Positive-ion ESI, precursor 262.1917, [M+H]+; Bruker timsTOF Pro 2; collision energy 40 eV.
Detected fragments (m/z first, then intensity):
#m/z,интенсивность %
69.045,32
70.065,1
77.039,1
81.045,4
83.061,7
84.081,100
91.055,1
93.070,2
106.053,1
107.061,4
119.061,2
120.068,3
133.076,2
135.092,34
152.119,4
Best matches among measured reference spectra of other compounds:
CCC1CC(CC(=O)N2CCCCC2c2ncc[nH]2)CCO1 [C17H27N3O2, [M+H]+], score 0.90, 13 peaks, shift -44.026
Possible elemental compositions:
C15H23N3O (+1.2 ppm), C12H24FN3O2 (-3.2 ppm), C14H28ClNO (-5.8 ppm); 5 CHNOPSFCl formulas within 10 ppm
MolecularFormula:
C15H23N3O
Peak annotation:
152.119 C8H14N3+; 135.092 C8H11N2+; 107.061 C6H7N2+; 84.081 C5H10N+; 83.061 C4H7N2+; 81.045 C4H5N2+; 69.045 C3H5N2+
Which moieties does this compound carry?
amide, piperidine, imidazole
What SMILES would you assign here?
O=C(CCC1CCC1)N1CCCCC1c1ncc[nH]1
